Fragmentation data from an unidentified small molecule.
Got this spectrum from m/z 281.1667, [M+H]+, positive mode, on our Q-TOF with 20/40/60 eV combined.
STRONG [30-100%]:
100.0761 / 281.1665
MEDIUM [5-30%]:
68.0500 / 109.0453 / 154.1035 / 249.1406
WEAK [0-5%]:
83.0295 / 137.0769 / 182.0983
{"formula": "C15H21FN2O2", "smiles": "C1C(OC)CNC1C(=O)NCCCc1cccc(F)c1"}
